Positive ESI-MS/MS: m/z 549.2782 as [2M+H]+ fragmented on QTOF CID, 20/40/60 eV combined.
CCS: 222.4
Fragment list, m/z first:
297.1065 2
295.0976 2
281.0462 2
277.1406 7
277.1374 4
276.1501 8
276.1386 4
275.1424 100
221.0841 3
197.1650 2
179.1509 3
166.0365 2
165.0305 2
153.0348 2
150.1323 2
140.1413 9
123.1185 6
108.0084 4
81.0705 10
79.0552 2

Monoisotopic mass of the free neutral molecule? 274.1351
MolecularFormula: C12H22N2O3S
For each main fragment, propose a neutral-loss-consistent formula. 275.1424 C12H23N2O3S+; 123.1185 C9H15+; 81.0705 C6H9+
Identify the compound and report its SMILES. CS(=O)(=O)NCC(=O)N1CCCC1C1CCCC1
